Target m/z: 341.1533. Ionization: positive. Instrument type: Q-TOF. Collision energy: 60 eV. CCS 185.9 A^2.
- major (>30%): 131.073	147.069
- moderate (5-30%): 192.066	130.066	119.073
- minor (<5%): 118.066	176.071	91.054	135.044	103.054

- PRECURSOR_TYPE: [M+H]+
- Proposed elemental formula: C16H24N2O4S
- SMILES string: CN(C)S(=O)(=O)c1ccc2c(c1)CCN2CC(=O)OC(C)(C)C
